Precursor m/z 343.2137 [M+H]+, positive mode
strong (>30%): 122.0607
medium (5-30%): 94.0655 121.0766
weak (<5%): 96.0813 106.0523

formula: C19H26N4O2
fragments: 122.0607 C7H8NO+; 121.0766 C7H9N2+; 94.0655 C6H8N+
rdbe: 9
smiles: CCN(C(=O)c1ccn(C)c1C)C1CN(C(=O)c2ccn(C)c2C)C1
name: N-[1-(1,2-dimethyl-1H-pyrrole-3-carbonyl)azetidin-3-yl]-N-ethyl-1,2-dimethyl-1H-pyrrole-3-carboxamide
instrument: Bruker timsTOF Pro 2
collision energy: 60 eV
ccs: 182.1
